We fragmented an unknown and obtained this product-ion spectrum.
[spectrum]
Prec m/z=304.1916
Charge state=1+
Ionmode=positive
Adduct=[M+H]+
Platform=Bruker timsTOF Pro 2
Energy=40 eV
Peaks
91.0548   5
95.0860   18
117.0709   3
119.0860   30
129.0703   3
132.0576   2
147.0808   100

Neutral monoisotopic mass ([M+H]+): 304.1916 - 1.0073 = 303.1843 Da
Of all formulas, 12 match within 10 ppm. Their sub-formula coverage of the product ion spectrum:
C18H25NO3 +2.9 ppm, 98%
C16H22FN5 -5.3 ppm, 35%
C12H26N5O2P +6.3 ppm, 36%
C11H22FN7O2 +8.0 ppm, 34%
C13H23F2N5O -9.0 ppm, 34%
The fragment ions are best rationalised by C18H25NO3 (delta +2.9 ppm, RDBE 7).
Explained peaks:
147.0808 C10H11O+, loss of C8H15NO2
119.0860 C9H11+, loss of C9H15NO3
117.0709 C9H9+, loss of C9H17NO3
95.0860 C7H11+, loss of C11H15NO3
91.0548 C7H7+, loss of C11H19NO3; benzyl/tropylium
Formula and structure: C18H25NO3; Cc1ccc2c(c1)CCC(C(=O)NC1CCCC(CO)C1)O2
